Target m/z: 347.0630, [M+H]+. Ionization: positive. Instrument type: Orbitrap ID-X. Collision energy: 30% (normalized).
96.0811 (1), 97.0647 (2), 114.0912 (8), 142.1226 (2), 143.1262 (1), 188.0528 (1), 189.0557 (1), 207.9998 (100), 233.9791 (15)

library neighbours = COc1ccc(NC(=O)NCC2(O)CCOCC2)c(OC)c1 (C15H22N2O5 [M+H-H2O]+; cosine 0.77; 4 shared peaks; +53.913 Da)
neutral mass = 346.0558
candidate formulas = C15H14N4O2S2 (-0.3 ppm), C25H11Cl (+2.3 ppm), C8H11F4N6O3P (-2.6 ppm), C12H15FN4O3S2 (-3.6 ppm); 65 CHNOPSFCl formulas within 5 ppm
formula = C15H14N4O2S2
smiles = C=CC1OCCC1NC(=O)Nc1nc2ccc3scnc3c2s1
